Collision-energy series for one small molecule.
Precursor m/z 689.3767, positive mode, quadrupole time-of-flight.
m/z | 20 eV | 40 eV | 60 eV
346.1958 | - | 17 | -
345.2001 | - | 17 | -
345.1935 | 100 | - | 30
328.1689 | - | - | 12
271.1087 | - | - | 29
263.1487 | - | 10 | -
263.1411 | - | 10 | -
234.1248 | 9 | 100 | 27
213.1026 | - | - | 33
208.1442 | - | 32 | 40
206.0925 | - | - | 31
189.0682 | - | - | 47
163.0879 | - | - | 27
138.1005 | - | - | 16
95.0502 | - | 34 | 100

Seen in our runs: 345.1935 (C18H25N4O3+) tops the low-energy scan, 95.0502 (C6H7O+) tops the high-energy scan.
adduct: [2M+H]+
fragments: 345.1935 C18H25N4O3+; 271.1087 C15H15N2O3+; 234.1248 C12H16N3O2+; 208.1442 C11H18N3O+; 206.0925 C10H12N3O2+; 163.0879 C9H11N2O+; 95.0502 C6H7O+
formula: C18H24N4O3
smiles: CCN1C(=O)CCC(C(=O)NCc2occc2C)C1c1ccnn1C
